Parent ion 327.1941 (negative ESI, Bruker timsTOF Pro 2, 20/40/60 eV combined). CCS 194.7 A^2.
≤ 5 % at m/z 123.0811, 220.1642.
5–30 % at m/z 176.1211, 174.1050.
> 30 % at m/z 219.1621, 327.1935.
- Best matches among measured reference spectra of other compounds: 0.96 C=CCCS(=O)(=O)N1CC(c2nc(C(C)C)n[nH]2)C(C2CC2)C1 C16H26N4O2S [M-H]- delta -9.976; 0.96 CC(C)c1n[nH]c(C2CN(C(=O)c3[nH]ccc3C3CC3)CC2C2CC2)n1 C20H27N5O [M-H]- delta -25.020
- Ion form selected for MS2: [M-H]-
- Formula: C17H24N6O
- PRECURSOR_FORMULA: C17H23N6O-
- Precursor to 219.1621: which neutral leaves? C5H4N2O
- Functional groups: amide; pyrrolidine; pyrazole
- SMILES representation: c1(C2CN(C(=O)Cn3cccn3)CC2C2CC2)nc(C(C)C)n[nH]1
